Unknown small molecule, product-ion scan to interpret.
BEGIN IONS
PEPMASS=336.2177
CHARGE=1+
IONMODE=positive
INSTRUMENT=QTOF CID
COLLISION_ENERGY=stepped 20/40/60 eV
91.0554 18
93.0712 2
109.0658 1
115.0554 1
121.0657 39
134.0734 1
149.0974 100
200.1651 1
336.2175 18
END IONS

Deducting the [M+H]+ adduct from the precursor gives 336.2177 - 1.0073 = 335.2104 Da.
Elemental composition C19H29NO4 (+2.3 ppm, RDBE 6), picked from 16 formulas within 10 ppm.
Assign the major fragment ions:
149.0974 C10H13O+, loss of C9H17NO3
121.0657 C8H9O+, loss of C11H21NO3
91.0554 C7H7+, loss of C12H23NO4
These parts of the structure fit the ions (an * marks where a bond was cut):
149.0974 *C(C)(C)c1ccccc1OC
Verdict: COCC1CN(C(=O)C(C)(C)c2ccccc2OC)CC(C)(C)O1 (formula C19H29NO4).
The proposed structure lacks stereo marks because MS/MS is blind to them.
